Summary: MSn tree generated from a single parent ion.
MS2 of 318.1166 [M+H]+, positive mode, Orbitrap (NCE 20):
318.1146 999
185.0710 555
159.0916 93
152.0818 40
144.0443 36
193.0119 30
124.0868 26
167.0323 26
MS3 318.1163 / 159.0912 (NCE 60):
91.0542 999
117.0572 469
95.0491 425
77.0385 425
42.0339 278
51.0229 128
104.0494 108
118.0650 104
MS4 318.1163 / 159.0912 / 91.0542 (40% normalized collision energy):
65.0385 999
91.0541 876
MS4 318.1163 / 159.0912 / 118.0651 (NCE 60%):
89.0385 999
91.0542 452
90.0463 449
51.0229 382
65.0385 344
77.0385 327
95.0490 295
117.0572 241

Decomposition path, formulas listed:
C15H14F2N5O+, minus C5H3F2N3O gives C10H11N2+, minus C2H3N gives C8H8N+
1. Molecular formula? C15H13F2N5O
2. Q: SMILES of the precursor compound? c1cccc(-n2cc(C(=O)Nc3cnn(C(F)F)c3)c(C)n2)c1
